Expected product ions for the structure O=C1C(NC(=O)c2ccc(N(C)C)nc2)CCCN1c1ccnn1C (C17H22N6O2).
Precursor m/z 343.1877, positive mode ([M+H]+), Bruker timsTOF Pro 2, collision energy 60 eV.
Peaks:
m/z: 149.0720, 94.0658, 121.0772, 122.0846, 150.1037, 136.0878, 79.0423, 108.0586, 135.0564, 80.0500, 106.0532, 93.0577, 92.0502, 190.0985, 166.0982, 107.0608
rel_int: 100, 52, 25, 20, 16, 10, 10, 10, 10, 9, 9, 7, 6, 5, 5, 5
Ion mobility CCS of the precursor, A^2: 194.4
